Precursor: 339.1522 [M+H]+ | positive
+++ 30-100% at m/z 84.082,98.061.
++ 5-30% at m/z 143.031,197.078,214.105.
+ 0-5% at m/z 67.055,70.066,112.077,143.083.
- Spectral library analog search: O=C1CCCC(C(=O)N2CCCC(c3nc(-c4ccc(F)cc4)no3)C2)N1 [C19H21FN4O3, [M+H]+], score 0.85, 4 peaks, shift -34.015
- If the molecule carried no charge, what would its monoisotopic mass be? 338.1442
- What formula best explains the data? C17H20F2N2O3
- Annotate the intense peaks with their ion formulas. 214.105 C11H14F2NO+, 197.078 C11H11F2O+, 143.031 C7H5F2O+, 98.061 C5H8NO+, 84.082 C5H10N+, 70.066 C4H8N+
- Which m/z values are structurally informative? 84.082 = tetrahydropyridinium (piperidine type)
- DBE: 8
- Proposed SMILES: O=C1CCCC(C(=O)NC2CCCC2Oc2cc(F)cc(F)c2)N1
- Which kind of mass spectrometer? Bruker timsTOF Pro 2
- Energy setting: 40 eV
- CCS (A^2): 176.3
